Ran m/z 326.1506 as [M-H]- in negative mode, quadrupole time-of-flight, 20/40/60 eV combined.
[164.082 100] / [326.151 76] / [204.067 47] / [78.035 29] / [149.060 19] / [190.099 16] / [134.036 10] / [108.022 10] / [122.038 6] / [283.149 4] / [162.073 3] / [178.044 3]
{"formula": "C18H21N3O3", "precursor_ion": "C18H20N3O3-", "fragments": "204.067 C11H10NO3-, 190.099 C10H12N3O-, 164.082 C8H10N3O-, 149.060 C9H9O2-, 78.035 C5H4N-", "smiles": "COc1cccc2c1OCC(NC(=O)N(C)Cc1ccncc1)C2"}
